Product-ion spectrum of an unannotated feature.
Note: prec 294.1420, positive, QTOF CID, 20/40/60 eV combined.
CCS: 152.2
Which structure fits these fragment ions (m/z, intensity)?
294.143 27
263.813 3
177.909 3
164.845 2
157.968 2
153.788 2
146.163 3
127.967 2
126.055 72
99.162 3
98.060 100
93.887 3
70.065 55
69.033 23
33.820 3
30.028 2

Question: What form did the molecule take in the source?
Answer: [M+H]+
Question: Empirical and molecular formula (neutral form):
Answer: C12H18F3N3O2
Question: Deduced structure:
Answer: NC1CCC(C(F)(F)F)N(C(=O)CN2CCCC2=O)C1
Question: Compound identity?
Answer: 1-{2-[5-amino-2-(trifluoromethyl)piperidin-1-yl]-2-oxoethyl}pyrrolidin-2-one
